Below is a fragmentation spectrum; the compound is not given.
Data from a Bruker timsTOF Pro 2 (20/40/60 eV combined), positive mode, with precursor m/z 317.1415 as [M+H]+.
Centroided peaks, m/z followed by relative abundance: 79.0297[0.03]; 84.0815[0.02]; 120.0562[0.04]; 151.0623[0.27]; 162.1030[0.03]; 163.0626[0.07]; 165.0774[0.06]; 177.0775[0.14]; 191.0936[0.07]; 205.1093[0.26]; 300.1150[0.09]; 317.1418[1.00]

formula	C16H17FN4O2
smiles	NC(=O)c1ccc(N2CCC(Oc3ccc(F)cc3)CC2)nn1
